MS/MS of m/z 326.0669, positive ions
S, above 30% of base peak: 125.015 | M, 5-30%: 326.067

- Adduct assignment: [M+H]+
- Neutral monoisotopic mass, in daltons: 325.0594
- What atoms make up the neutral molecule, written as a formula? C15H11ClF3N3
- Give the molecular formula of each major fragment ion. 125.015 C7H6Cl+
- Structure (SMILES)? c1(C(F)(F)F)ccc2c(c1)nc(N)n2Cc1ccc(Cl)cc1
- Instrument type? Orbitrap ID-X
- Which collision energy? 20% (normalized)
